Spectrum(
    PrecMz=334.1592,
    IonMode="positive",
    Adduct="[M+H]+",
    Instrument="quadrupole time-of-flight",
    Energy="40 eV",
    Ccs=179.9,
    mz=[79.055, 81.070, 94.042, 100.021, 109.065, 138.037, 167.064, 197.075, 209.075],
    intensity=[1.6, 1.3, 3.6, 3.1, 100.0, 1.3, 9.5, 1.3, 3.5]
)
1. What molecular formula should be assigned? C17H23N3O2S
2. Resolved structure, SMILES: CCc1ccc(CN2CCC(NC(C)=O)(c3nc(C)cs3)C2)o1
